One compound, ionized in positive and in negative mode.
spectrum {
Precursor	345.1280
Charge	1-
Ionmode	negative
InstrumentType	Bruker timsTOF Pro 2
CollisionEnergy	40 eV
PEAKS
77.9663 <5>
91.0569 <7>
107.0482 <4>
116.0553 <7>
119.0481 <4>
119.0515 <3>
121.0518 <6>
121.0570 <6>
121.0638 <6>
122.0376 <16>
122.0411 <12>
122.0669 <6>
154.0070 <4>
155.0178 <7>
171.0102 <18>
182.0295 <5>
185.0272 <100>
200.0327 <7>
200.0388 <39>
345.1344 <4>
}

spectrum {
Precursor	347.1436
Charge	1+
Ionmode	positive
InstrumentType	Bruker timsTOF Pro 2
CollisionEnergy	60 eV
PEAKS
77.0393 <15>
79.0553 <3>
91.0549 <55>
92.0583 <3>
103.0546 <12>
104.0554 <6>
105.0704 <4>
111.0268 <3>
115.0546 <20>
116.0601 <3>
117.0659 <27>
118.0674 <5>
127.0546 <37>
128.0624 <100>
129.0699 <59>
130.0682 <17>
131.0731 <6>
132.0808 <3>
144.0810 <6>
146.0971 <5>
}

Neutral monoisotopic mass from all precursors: 346.1353 from 345.1280 as [M-H]-; 346.1363 from 347.1436 as [M+H]+.
Formula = C18H22N2O3S
Fragments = from the [M-H]- precursor, 200.0388 C8H10NO3S-, 185.0272 C8H9O3S-, 182.0295 C8H8NO2S-, 155.0178 C7H7O2S-, 91.0569 C7H7-
Smiles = COc1ccc(C)cc1S(=O)(=O)NC1CNCC1c1ccccc1
